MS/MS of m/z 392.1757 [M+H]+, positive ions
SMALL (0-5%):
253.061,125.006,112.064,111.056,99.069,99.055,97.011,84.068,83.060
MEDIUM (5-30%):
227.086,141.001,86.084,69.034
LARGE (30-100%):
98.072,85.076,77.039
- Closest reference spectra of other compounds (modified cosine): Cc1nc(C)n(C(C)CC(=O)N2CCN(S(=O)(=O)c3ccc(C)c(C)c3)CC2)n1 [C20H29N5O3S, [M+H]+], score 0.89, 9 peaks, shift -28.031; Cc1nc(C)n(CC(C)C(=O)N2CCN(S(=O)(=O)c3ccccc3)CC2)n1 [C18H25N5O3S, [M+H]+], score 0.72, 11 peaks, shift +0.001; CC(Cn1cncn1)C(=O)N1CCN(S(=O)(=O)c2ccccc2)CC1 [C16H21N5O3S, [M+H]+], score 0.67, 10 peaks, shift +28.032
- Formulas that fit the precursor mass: C18H25N5O3S (+1.6 ppm), C11H28ClFN7O3P (+5.2 ppm), C18H22FN5O4 (+7.3 ppm), C15H27ClFN7S (-9.5 ppm); 97 CHNOPSFCl formulas within 10 ppm
- MolecularFormula: C18H25N5O3S
- Write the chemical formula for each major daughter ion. 98.072 C4H8N3+, 85.076 C4H9N2+, 77.039 C6H5+
- Diagnostic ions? 77.039 = phenyl
- RDBE: 9
- Structure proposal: Cc1nc(C)n(C(C)CC(=O)N2CCN(S(=O)(=O)c3ccccc3)CC2)n1
- Which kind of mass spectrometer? Bruker timsTOF Pro 2
- Collision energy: 60 eV
- CCS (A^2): 182.2
